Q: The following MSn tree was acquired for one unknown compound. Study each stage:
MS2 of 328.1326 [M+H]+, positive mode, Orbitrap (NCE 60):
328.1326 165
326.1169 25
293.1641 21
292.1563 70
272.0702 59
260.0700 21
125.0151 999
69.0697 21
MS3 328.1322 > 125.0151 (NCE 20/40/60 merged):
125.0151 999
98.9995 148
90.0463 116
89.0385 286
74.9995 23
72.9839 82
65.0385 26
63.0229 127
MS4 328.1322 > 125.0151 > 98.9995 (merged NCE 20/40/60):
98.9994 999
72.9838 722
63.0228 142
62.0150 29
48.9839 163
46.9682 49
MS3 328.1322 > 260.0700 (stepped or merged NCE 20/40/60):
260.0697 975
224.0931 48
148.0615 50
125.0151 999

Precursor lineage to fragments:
C17H19ClN5+ -(C10H13N5)-> C7H6Cl+ -(C2H2)-> C5H4Cl+
C17H19ClN5+ -(C5H8)-> C12H11ClN5+
What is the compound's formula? C17H18ClN5. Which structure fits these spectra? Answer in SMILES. Clc1ccc(Cn2ncc3c(N4CCCCC4)ncnc32)cc1.
